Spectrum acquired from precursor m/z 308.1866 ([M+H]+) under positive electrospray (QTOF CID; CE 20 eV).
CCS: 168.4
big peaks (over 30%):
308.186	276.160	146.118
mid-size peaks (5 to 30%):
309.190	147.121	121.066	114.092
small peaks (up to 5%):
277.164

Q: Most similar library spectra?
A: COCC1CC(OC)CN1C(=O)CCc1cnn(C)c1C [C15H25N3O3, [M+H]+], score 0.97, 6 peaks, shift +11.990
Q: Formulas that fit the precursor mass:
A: C18H21N5 (-1.2 ppm), C17H25NO4 (+3.1 ppm), C11H26N5O3P (+6.5 ppm), C17H26ClN3 (-7.2 ppm); 15 CHNOPSFCl formulas within 10 ppm
Q: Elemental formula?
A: C17H25NO4
Q: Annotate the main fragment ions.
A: 276.160 C16H22NO3+, 146.118 C7H16NO2+, 121.066 C8H9O+, 114.092 C6H12NO+
Q: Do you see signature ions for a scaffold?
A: 121.066 = methoxybenzyl
Q: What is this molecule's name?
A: 1-[(2S,4R)-4-methoxy-2-(methoxymethyl)pyrrolidin-1-yl]-3-(4-methoxyphenyl)propan-1-one
Q: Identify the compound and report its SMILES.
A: COCC1CC(OC)CN1C(=O)CCc1ccc(OC)cc1
